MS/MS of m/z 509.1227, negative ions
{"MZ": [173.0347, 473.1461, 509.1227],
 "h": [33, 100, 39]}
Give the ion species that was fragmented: [M+Cl]-. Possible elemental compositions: C15H28F2N6O5S2 (+0.5 ppm), C12H24ClF5N8O4 (+0.8 ppm), C23H24F2N4O3S (-0.9 ppm), C19H30Cl2F6O2 (+1.3 ppm), C20H26Cl2F2N6O (+4.2 ppm); 170 CHNOPSFCl formulas within 5 ppm. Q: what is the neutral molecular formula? C23H24F2N4O3S. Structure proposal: Cc1nn(-c2ccc(F)cc2)c(C)c1S(=O)(=O)N1CCC(C(=O)Nc2ccccc2F)CC1. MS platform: Orbitrap ID-X. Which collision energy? NCE 15.
